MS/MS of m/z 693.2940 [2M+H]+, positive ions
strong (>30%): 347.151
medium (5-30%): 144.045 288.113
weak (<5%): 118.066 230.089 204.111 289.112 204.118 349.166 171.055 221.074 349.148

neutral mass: 346.1430
formula: C20H18N4O2
smiles: CNC(=O)Cn1ccc2ccc(NC(=O)c3ccc4cc[nH]c4c3)cc21
name: N-{1-[(methylcarbamoyl)methyl]-1H-indol-6-yl}-1H-indole-6-carboxamide
instrument: Bruker timsTOF Pro 2
collision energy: stepped 20/40/60 eV
ccs: 256.6
